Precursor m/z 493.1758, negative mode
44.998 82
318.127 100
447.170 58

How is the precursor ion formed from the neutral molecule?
[M+HCOO]-
Possible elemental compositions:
C18H32ClF3N2O3S (+0.4 ppm), C21H28N4O5S (-1.0 ppm), C20H32O9S (+2.0 ppm), C12H27F2N8O6P (+3.7 ppm), C17H21F5N8O (+3.9 ppm); 105 CHNOPSFCl formulas within 5 ppm
Elemental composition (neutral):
C21H28N4O5S
What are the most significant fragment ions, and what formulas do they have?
447.170 C21H27N4O5S-, 318.127 C16H20N3O2S-, 44.998 CHO2-
Which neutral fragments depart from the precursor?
CH2O2 (formic acid from the adduct) to 447.170
Resolved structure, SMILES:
COC(=O)C(C)NC(=O)N1CCCN(C2=NS(=O)(=O)C(c3ccc(C)cc3)=C2C)CC1
What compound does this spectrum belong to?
METHYL N-({4-[4-METHYL-5-(4-METHYLPHENYL)-1,1-DIOXIDO-3-ISOTHIAZOLYL]-1,4-DIAZEPAN-1-YL}CARBONYL)ALANINATE
Instrument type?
Orbitrap ID-X
Energy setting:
NCE 15%
